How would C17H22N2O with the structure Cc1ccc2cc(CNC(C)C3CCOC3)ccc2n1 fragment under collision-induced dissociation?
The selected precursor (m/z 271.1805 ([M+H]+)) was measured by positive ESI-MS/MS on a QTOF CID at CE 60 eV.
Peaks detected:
```
(156.0812, 100) [C11H10N+]
(157.0888, 73) [C11H11N+]
(128.0594, 32)
(141.0577, 32) [C10H7N+]
(154.0657, 29) [C11H8N+]
(115.0548, 28)
(144.0810, 26) [C10H10N+]
(142.0651, 21) [C10H8N+]
(155.0723, 17) [C11H9N+]
(143.0730, 15) [C10H9N+]
(129.0685, 15)
(127.0548, 11) [C10H7+]
```
